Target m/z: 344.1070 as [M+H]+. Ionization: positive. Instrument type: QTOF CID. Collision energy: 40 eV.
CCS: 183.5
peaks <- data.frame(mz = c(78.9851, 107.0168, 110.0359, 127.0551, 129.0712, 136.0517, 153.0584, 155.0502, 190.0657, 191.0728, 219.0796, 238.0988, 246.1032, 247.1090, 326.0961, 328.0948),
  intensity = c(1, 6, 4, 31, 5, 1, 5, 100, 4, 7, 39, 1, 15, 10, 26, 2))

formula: C17H17N3O3S
smiles: CS(=O)(=O)CCn1ccc(NC(=O)c2ccc3ccccc3c2)n1
